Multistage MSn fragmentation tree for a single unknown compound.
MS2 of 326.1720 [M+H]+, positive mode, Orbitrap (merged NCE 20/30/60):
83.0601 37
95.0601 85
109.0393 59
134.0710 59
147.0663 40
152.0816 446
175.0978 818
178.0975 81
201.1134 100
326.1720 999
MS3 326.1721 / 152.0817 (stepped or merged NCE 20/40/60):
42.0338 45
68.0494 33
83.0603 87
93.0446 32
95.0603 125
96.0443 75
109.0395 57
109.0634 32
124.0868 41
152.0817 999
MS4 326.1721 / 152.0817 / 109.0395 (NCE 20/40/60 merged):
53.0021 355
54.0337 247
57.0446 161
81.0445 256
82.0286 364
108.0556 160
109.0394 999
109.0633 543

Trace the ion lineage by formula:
C16H20N7O+, minus C9H10N4 gives C7H10N3O+, minus C2H5N gives C5H5N2O+
Formula: C16H19N7O
Smiles: COc1ccnc(N2CCN(c3nccn4nc(C)cc34)CC2)n1
